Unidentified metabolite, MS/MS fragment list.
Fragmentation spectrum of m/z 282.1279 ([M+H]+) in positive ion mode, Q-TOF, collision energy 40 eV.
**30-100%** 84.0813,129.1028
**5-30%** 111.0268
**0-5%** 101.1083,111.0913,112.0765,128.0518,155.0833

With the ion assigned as [M+H]+, the free molecule has mass 282.1279 - 1.0073 = 281.1206.
Formula: C13H19N3O2S, +2.9 ppm, RDBE 6 (one of 21 candidates at 10 ppm).
What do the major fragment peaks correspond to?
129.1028 C6H13N2O+, loss of C7H7NOS
111.0268 C6H7S+, loss of C7H13N3O2
101.1083 C5H13N2+, loss of C8H7NO2S
84.0813 C5H10N+, loss of C8H10N2O2S
Fragment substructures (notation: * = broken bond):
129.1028 *NC1CCCCNC1=O
111.0268 *CCc1cccs1
Match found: C13H19N3O2S / O=C(NCCc1cccs1)NC1CCCCNC1=O
